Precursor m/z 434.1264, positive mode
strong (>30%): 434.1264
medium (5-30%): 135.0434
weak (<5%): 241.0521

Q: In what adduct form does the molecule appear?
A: [M+H]+
Q: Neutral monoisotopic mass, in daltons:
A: 433.1193
Q: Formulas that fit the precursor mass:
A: C24H20ClN3O3 (-0.5 ppm), C15H22F3NO10 (-1.1 ppm), C20H18F3N5OS (+1.6 ppm); 111 CHNOPSFCl formulas within 5 ppm
Q: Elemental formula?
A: C24H20ClN3O3
Q: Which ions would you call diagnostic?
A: 135.0434 = methylenedioxybenzyl or methoxybenzoyl
Q: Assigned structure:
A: c12ccc(CNC(=O)CCc3c(-c4ccc(Cl)cc4)nc4ccccn34)cc1OCO2
Q: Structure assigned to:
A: N-[(2H-1,3-BENZODIOXOL-5-YL)METHYL]-3-[2-(4-CHLOROPHENYL)IMIDAZO[1,2-A]PYRIDIN-3-YL]PROPANAMIDE
Q: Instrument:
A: Orbitrap ID-X
Q: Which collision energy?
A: 20% (normalized)
